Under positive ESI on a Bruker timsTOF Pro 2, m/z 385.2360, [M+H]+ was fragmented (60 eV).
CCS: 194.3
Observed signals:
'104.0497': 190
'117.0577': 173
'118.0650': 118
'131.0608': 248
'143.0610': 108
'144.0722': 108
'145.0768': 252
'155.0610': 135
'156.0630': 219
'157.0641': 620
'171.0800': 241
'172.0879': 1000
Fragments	172.0879 C10H10N3+, 145.0768 C9H9N2+, 131.0608 C8H7N2+
Formula	C20H28N6O2
Smiles	c1cc(-c2nn(C)cc2CN2CCN(CC(=O)N3CCOCC3)CC2)ccn1
Name	2-(4-{[1-methyl-3-(pyridin-4-yl)-1H-pyrazol-4-yl]methyl}piperazin-1-yl)-1-(morpholin-4-yl)ethan-1-one
